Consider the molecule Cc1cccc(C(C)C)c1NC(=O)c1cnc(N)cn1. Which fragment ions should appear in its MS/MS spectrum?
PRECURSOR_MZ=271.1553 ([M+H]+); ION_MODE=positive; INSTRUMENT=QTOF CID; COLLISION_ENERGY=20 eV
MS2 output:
94.0412 12 C4H4N3+
122.0359 100 C5H4N3O+
158.0970 2 C11H12N+
229.1094 17 C12H13N4O+
271.1567 13 C15H19N4O+
CCS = 165.2
